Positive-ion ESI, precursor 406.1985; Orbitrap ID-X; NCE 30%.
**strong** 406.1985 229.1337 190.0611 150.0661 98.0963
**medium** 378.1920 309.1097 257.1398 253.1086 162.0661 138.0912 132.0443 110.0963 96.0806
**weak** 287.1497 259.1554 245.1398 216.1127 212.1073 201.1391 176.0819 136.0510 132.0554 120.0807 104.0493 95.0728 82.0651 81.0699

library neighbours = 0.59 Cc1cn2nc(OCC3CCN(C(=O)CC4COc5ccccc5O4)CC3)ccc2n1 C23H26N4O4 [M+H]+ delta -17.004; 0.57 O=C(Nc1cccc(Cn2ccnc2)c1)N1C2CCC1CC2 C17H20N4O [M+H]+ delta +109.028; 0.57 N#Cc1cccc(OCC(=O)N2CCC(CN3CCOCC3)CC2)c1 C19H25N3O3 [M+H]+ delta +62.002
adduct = [M+H]+
candidate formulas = C21H23N7O2 (-0.2 ppm), C13H33ClN5O5P (+1.1 ppm), C14H29F2N3O8 (-2.6 ppm); 51 CHNOPSFCl formulas within 5 ppm
formula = C21H23N7O2
precursor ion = C21H24N7O2+
fragments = 257.1398 C14H17N4O+; 162.0661 C8H8N3O+; 150.0661 C7H8N3O+; 138.0912 C8H12NO+; 98.0963 C6H12N+
smiles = Cc1cn2nc(OCC3CCN(C(=O)Cn4nnc5ccccc54)CC3)ccc2n1
